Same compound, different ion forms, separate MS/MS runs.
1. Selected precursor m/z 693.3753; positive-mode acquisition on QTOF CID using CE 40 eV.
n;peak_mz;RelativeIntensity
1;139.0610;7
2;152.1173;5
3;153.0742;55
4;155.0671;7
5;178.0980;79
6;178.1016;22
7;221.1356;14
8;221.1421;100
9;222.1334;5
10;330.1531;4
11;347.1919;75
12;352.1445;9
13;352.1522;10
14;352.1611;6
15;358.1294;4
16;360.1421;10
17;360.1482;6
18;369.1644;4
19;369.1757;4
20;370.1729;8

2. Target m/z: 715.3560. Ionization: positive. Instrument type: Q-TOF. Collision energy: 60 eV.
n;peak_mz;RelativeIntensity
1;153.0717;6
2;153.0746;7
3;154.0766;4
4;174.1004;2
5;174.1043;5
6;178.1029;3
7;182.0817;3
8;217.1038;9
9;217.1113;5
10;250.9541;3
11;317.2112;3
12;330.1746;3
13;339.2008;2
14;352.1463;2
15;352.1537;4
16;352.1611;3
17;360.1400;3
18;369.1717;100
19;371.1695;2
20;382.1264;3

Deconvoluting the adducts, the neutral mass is 346.1840 from 693.3753 as [2M+H]+; 346.1834 from 715.3560 as [2M+Na]+.
Neutral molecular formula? C18H26N4OS
Fragment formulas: from the [2M+H]+ precursor, 178.0980 C9H12N3O+, 153.0742 C9H13S+, 152.1173 C8H14N3+
Which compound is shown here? N-[1-(5-ethyl-4-methylthiophen-2-yl)ethyl]-1-methyl-1H,4H,5H,6H,7H,8H-pyrazolo[4,3-c]azepine-5-carboxamide
Enter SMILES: CCc1sc(C(C)NC(=O)N2CCCc3c(cnn3C)C2)cc1C
